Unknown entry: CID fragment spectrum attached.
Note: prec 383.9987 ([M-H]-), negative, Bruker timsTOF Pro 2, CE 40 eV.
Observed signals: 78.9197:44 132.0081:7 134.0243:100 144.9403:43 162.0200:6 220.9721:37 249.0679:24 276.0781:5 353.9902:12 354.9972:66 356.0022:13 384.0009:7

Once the [M-H]- adduct is accounted for, M = 383.9987 + 1.0073 = 385.0060 Da.
The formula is C17H12BrN3O3 (-0.6 ppm, RDBE 13).
Annotated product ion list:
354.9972 C16H10BrN3O2-, loss of CHO
353.9902 C16H9BrN3O2-, loss of formaldehyde (CH2O)
276.0781 C16H10N3O2-, loss of CHBrO
220.9721 C9H6BrN2-, loss of C8H5NO3
162.0200 C8H4NO3-, loss of C9H7BrN2
144.9403 C3H2BrN2-, loss of C14H9NO3
134.0243 C7H4NO2-, loss of C10H7BrN2O
132.0081 C7H2NO2-, loss of C10H9BrN2O
78.9197 Br-, loss of C17H11N3O3; bromide
The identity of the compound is O=C(Nc1ccc2c(c1)OCO2)c1cccc(-n2cc(Br)cn2)c1, formula C17H12BrN3O3.
Isomers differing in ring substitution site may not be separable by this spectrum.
